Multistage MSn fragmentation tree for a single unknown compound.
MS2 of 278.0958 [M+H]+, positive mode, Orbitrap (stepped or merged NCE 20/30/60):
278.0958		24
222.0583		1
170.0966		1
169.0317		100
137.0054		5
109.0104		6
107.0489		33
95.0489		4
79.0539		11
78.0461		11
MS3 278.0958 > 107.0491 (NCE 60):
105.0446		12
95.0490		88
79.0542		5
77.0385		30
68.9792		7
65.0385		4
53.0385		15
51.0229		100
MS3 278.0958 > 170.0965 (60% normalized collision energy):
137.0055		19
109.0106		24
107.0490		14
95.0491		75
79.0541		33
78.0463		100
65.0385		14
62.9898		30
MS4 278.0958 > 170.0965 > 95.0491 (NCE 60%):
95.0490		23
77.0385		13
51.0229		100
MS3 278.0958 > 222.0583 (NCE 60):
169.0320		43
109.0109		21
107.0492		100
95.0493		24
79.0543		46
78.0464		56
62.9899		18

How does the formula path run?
C13H16N3O2S+ -(C2H4N2)-> C11H12NO2S+
Predicted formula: C13H15N3O2S. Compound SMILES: C1(c2cn(Cc3ccccc3S(C)(=O)=O)nn2)CC1.
